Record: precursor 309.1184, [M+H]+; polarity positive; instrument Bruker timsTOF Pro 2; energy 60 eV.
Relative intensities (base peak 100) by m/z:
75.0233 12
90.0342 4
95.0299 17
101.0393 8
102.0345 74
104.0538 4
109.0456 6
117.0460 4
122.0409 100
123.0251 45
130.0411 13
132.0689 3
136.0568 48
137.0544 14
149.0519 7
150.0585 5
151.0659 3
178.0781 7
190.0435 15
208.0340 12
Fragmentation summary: 208.0340 C9H7FN3S+, 190.0435 C9H8N3S+, 178.0781 C9H9FN3+, 109.0456 C7H6F+, 104.0538 C4H10NS+, 95.0299 C6H4F+, 75.0233 C6H3+. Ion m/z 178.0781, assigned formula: C9H9FN3+. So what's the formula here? C14H17FN4OS. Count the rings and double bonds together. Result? 8. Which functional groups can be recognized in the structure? amide, thioether, benzene ring, aryl fluoride. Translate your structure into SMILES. CCCNC(=O)CSc1nnc(-c2ccccc2F)n1C. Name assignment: 2-{[5-(2-fluorophenyl)-4-methyl-4H-1,2,4-triazol-3-yl]sulfanyl}-N-propylacetamide.
